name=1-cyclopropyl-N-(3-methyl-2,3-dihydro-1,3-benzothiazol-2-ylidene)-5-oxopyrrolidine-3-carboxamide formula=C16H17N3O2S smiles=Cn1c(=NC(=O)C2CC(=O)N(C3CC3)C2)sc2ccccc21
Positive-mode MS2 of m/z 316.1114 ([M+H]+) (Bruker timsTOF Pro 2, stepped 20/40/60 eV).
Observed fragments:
strong (>30%): 165.0488 191.0282 219.0594 247.0543 259.0544 316.1126
medium (5-30%): 150.0258 177.0487 287.0856
weak (<5%): 136.0221 231.0593 259.0901
CCS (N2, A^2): 170.3
